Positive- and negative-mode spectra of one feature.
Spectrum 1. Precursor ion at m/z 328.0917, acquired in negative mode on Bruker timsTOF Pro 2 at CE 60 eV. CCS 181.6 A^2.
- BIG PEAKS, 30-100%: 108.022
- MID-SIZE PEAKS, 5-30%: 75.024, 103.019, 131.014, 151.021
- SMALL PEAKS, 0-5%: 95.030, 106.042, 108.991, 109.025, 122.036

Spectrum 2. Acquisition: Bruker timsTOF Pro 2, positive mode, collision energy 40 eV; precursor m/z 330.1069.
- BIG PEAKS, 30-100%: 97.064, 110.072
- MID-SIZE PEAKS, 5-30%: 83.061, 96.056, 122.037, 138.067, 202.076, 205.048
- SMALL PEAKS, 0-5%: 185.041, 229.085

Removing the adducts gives 329.0990 from 328.0917 as [M-H]-; 329.0996 from 330.1069 as [M+H]+.
1. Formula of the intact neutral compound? C14H14F3N3O3
2. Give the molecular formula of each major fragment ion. from the [M-H]- precursor, 151.021 C8H4FO2-; 131.014 C8H3O2-; 122.036 C5H4N3O-; 103.019 C7H3O-; 75.024 C6H3-
3. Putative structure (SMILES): C(F)(F)(F)COc1ccccc1OCC(=O)Nc1cc(C)n[nH]1
